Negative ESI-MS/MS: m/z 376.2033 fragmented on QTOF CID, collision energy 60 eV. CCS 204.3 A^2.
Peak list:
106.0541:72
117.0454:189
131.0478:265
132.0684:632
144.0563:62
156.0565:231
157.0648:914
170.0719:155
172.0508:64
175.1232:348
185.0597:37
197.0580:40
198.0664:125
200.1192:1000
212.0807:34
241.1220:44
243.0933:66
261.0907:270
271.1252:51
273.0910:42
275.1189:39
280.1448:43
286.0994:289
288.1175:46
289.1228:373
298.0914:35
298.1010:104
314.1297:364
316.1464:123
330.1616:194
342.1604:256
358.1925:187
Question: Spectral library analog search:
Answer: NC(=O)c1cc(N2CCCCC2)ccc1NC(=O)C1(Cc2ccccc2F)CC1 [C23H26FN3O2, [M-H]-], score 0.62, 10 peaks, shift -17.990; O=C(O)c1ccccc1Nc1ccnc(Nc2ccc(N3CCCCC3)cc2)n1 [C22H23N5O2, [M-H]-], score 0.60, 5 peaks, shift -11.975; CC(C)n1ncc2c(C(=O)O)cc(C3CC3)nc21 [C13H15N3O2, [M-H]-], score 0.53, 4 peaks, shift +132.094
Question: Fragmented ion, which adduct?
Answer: [M-H]-
Question: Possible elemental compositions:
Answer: C23H27N3O2 (+0.7 ppm), C15H28F5N3O2 (+1.1 ppm), C19H33ClFNO3 (-7.2 ppm); 42 CHNOPSFCl formulas within 10 ppm
Question: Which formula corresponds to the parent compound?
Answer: C23H27N3O2
Question: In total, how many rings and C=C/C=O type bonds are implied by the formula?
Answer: 12
Question: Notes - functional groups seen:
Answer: amide, aniline nitrogen, benzene ring, piperidine
Question: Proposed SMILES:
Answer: c1cc(N2CCCCC2)cc(C(N)=O)c1NC(=O)C1(Cc2ccccc2)CC1
